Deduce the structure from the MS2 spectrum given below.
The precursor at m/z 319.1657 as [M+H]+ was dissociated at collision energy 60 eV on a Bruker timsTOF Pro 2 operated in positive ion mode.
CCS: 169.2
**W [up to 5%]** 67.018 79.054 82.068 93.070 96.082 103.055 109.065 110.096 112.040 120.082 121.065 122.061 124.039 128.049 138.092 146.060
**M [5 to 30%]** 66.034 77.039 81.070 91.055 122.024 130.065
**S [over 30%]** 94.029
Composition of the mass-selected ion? C17H23N2O4+. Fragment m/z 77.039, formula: C6H5+. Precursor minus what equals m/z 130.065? C8H15NO4. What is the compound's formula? C17H22N2O4. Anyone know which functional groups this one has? carboxylic acid, amide, pyridine, piperidine. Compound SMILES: CC(C)Oc1cccnc1C(=O)N1CCC2(CC1)CC2C(=O)O.
